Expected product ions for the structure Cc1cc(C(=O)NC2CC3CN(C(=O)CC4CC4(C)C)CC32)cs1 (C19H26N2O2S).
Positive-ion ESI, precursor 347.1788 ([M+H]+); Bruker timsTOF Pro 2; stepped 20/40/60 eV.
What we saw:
large (>30%)	125.007 [C6H5OS+]; 237.107 [C12H17N2OS+]; 347.180 [C19H27N2O2S+]
medium (5-30%)	96.082 [C6H10N+]; 97.011 [C5H5S+]
small (<5%)	263.085 [C13H15N2O2S+]
